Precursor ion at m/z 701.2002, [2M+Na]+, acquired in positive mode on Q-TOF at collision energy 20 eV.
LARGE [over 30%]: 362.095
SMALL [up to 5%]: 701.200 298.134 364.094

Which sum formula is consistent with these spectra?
C15H18FN3O3S
